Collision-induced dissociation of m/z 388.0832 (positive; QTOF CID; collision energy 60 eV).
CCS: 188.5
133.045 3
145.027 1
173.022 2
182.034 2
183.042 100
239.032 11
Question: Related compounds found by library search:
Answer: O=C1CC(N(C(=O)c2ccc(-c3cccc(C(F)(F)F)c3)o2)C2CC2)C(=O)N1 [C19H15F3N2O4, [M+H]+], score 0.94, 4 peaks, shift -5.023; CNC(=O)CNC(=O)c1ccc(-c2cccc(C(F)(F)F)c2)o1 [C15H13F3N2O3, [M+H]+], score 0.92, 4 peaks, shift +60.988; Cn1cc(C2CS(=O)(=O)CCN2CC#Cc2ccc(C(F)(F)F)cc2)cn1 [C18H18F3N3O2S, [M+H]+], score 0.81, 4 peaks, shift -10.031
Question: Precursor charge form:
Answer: [M+H]+
Question: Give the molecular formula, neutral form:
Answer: C17H16F3NO4S
Question: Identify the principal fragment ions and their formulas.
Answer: 239.032 C12H6F3O2+, 183.042 C10H6F3+
Question: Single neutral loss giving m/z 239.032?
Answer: C5H11NO2S
Question: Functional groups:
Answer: amide, sulfone, benzene ring, furan, trifluoromethyl
Question: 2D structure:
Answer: c1cc(-c2ccc(C(=O)N(C)C3CCS(=O)(=O)C3)o2)cc(C(F)(F)F)c1
